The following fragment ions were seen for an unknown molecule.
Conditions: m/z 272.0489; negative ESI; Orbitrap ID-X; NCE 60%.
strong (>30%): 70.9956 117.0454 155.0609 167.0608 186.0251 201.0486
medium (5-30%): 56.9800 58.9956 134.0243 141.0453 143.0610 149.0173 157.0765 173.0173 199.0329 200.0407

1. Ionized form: [M-H]-
2. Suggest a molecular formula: C13H11N3O2S
3. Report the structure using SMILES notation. Cc1ncsc1-c1nc2ccccc2n1CC(=O)O
